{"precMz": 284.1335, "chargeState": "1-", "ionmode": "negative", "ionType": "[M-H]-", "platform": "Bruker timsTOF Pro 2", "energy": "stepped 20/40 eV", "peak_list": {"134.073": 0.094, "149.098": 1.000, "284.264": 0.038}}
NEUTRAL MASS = 285.1399
FORMULA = C14H23NO3S
FRAGMENTS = 149.098 C10H13O-, 134.073 C9H10O-
SMILES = CCS(=O)(=O)NCCOc1ccc(C(C)(C)C)cc1
NAME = N-[2-(4-tert-butylphenoxy)ethyl]ethane-1-sulfonamide
